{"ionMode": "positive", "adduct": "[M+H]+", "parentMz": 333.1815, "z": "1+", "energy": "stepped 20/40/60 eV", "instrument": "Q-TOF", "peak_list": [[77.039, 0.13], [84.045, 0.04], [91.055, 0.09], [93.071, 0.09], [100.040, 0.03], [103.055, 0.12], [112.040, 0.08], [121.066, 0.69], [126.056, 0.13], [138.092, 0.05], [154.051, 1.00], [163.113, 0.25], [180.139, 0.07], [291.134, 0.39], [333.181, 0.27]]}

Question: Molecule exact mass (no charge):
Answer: 332.1736
Question: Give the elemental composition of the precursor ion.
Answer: C18H25N2O4+
Question: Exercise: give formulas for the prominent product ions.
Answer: 291.134 C15H19N2O4+, 163.113 C11H15O+, 154.051 C7H8NO3+, 121.066 C8H9O+, 77.039 C6H5+
Question: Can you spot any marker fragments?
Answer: 91.055 = benzyl/tropylium, 77.039 = phenyl
Question: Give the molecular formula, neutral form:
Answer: C18H24N2O4
Question: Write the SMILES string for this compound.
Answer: CC(C)Oc1ccc(CCNC(=O)CCN2C(=O)CCC2=O)cc1
